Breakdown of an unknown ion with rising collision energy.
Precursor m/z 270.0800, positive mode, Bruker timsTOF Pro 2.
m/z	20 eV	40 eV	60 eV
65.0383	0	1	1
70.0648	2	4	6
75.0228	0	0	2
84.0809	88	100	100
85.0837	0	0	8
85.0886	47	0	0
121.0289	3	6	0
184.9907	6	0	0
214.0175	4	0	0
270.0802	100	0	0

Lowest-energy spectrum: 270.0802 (C12H16NO4S+) on top. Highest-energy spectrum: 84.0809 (C5H10N+) on top.
adduct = [M+H]+
fragments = 85.0886 C5H11N+, 84.0809 C5H10N+
formula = C12H15NO4S
smiles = O=C(O)c1ccc(S(=O)(=O)N2CCCCC2)cc1
